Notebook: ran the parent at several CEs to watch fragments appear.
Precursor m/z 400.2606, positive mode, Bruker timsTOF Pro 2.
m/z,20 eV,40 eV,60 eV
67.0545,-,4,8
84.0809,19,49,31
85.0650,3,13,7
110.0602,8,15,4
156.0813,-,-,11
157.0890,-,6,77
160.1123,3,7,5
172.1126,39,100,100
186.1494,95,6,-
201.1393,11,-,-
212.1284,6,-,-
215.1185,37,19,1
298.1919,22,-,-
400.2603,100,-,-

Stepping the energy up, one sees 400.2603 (C23H34N3O3+) lose its lead to 172.1126 (C12H14N+).
ADDUCT: [M+H]+
FRAGMENTS: 298.1919 C18H24N3O+, 215.1185 C13H15N2O+, 201.1393 C13H17N2+, 186.1494 C10H20NO2+, 172.1126 C12H14N+, 157.0890 C11H11N+, 156.0813 C11H10N+, 110.0602 C6H8NO+
FORMULA: C23H33N3O3
SMILES: Cc1ccc2c(CCNC(=O)N3CCC(OCC4CCCO4)CC3)cn(C)c2c1
